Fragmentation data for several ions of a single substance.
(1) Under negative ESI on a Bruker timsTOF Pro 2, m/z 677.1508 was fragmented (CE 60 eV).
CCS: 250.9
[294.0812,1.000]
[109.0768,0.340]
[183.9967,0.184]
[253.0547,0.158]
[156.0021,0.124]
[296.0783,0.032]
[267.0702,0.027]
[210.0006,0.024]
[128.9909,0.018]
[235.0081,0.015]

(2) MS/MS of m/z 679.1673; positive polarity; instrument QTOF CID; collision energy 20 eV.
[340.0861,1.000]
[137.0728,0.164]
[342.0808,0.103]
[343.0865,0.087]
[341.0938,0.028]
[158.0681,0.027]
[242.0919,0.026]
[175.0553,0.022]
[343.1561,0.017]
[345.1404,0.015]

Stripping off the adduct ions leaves 339.0790 from 677.1508 as [2M-H]-, 339.0800 from 679.1673 as [2M+H]+.
1. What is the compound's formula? C15H15ClFN3O3
2. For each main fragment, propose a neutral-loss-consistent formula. from the [2M+H]+ precursor, 340.0861 C15H16ClFN3O3+
3. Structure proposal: CCCn1cc(C(=O)NC(C(=O)O)c2ccc(Cl)c(F)c2)cn1
4. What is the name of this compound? 2-(4-chloro-3-fluorophenyl)-2-[(1-propyl-1H-pyrazol-4-yl)formamido]acetic acid
